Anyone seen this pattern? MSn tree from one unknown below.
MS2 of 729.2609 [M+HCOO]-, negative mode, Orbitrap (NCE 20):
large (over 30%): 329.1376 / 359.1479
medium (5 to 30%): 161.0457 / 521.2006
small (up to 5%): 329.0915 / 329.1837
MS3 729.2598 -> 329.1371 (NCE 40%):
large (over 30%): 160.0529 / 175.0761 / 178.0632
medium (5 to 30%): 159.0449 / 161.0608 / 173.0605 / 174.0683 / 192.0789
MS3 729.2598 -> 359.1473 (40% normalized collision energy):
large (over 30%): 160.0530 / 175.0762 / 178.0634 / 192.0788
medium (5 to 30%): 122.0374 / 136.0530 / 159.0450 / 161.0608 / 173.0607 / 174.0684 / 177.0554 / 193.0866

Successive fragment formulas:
C33H45O18- -(C14H24O13)-> C19H21O5-
C33H45O18- -(C13H22O12)-> C20H23O6-
1. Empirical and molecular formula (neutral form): C32H44O16
2. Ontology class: Lignan glycosides
3. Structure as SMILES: COc1cc(CC2COC(c3ccc(OC4OC(CO)C(O)C(O)C4O)c(OC)c3)C2CO)ccc1OC1OC(CO)C(O)C(O)C1O
4. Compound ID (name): Clemastanin B
